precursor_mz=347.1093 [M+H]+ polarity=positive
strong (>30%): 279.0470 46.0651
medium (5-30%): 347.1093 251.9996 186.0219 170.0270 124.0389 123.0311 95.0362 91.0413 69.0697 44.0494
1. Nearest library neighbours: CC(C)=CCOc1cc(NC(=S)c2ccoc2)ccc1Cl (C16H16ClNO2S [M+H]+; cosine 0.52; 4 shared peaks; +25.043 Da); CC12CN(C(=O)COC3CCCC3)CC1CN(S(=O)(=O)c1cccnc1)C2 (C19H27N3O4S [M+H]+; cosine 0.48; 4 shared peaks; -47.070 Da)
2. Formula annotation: C14H22N2O4S2
3. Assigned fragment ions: 279.0470 C9H15N2O4S2+; 170.0270 C7H8NO2S+; 69.0697 C5H9+; 46.0651 C2H8N+; 44.0494 C2H6N+
4. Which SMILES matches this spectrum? CN(C)S(=O)(=O)c1cc(S(C)(=O)=O)ccc1NCC1CCC1
5. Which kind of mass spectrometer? Orbitrap ID-X
6. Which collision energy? merged NCE 15/20/60
